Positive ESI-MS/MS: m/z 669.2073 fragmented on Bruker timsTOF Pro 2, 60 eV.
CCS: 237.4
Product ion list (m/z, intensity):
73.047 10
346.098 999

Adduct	[2M+Na]+
Formula	C15H15F2N3O3
Smiles	O=C(NCc1nnc(C2CCCOC2)o1)c1cccc(F)c1F
